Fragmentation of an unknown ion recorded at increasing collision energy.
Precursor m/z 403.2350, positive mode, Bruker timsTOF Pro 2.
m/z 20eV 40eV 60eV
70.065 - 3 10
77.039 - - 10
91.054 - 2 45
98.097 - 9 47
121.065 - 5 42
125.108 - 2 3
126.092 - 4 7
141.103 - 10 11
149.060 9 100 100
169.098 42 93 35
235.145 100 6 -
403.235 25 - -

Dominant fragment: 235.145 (C13H19N2O2+) at low energy, 149.060 (C9H9O2+) at high energy.
1. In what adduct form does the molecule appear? [M+H]+
2. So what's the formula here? C21H30N4O4
3. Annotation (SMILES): CCN1CCCC(NC(=O)N2CCN(C(=O)c3ccc(C)c(OC)c3)CC2)C1=O
4. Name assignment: N-(1-ethyl-2-oxopiperidin-3-yl)-4-(3-methoxy-4-methylbenzoyl)piperazine-1-carboxamide
